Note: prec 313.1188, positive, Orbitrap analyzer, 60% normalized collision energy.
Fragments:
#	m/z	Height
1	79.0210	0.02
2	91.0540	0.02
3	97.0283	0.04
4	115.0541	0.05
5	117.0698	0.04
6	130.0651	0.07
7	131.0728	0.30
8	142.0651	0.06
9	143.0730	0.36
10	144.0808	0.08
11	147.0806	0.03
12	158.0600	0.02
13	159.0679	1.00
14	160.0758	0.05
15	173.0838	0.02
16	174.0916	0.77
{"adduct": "[M+H]+", "formula": "C17H16N2O4", "name": "Piromelatine", "smiles": "COc1ccc2[nH]cc(CCNC(=O)c3cc(=O)cco3)c2c1"}
